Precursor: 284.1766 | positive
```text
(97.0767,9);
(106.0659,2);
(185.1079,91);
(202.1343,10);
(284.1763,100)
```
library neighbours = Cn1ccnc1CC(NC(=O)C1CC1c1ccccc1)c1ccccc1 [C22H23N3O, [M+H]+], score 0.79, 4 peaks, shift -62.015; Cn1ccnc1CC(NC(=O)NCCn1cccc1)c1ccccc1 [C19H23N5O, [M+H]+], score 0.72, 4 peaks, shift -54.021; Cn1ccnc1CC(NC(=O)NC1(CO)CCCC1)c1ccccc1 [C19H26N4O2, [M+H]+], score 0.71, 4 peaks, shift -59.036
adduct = [M+H]+
neutral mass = 283.1685
formula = C17H21N3O
groups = amide, benzene ring, imidazole
name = N-[2-(1-methyl-1H-imidazol-2-yl)-1-phenylethyl]cyclobutanecarboxamide
smiles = c1cccc(C(Cc2nccn2C)NC(=O)C2CCC2)c1
instrument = Bruker timsTOF Pro 2
collision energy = 20 eV
ccs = 172.2
